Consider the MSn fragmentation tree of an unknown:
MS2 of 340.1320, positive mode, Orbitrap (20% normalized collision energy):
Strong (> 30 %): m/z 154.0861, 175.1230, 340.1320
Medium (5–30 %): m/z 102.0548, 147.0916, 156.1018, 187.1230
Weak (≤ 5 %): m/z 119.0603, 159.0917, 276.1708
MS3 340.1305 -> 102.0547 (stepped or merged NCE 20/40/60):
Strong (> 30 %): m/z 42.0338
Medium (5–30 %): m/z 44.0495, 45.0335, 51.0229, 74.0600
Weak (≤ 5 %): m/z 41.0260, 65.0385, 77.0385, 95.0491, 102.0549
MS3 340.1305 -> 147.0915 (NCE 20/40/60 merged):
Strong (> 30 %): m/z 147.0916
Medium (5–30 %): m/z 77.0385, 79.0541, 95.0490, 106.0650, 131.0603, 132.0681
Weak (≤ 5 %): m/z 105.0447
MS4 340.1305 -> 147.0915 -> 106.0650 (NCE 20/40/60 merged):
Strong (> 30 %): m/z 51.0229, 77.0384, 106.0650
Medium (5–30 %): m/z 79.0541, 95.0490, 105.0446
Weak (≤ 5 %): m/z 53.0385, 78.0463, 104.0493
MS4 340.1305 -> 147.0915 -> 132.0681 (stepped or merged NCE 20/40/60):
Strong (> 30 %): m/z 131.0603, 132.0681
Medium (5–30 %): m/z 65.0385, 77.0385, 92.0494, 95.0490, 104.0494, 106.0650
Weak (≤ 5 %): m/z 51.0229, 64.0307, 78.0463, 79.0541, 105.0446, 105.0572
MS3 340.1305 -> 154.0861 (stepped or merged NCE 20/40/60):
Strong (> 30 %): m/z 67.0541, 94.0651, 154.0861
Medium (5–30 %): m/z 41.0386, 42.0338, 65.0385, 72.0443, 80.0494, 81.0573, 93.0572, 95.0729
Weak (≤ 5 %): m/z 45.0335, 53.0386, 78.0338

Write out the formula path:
C15H22N3O4S+ -(C11H14N2O2S)-> C4H8NO2+
C15H22N3O4S+ -(C6H11NO4S)-> C9H11N2+ -(C2H3N)-> C7H8N+
C15H22N3O4S+ -(C6H11NO4S)-> C9H11N2+ -(CH3)-> C8H8N2+
C15H22N3O4S+ -(C7H10N2O2S)-> C8H12NO2+
adduct	[M+H]+
formula	C15H21N3O4S
smiles	COC(=O)CN1CCC(N2c3ccccc3N(C)S2(=O)=O)CC1
